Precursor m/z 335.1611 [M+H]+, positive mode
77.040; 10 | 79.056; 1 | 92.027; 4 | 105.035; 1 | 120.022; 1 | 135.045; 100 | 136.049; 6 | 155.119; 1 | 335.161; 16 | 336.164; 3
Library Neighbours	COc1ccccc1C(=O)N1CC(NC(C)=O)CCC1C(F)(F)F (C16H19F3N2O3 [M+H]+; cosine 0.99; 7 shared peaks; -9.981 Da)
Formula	C17H22N2O5
Fragments	135.045 C8H7O2+; 92.027 C6H4O+; 77.040 C6H5+
Smiles	COc1ccccc1C(=O)N1CCN(C2(C(=O)O)CCOC2)CC1
Instrument	Bruker timsTOF Pro 2
Collision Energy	20/40/60 eV combined
Ccs	176.8
